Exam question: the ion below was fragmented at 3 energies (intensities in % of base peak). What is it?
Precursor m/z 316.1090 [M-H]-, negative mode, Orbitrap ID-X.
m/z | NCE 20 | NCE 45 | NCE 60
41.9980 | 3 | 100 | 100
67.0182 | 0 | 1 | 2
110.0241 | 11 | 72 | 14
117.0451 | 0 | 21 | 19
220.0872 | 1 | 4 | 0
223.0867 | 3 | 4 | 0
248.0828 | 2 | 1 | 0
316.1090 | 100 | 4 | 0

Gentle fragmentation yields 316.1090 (C19H14N3O2-) as the main ion, while stronger fragmentation makes 41.9980 (CNO-) the main ion.
1. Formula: C19H15N3O2
2. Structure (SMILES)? n1c(C(NC(=O)c2ccco2)c2ccccc2)[nH]c2ccccc12
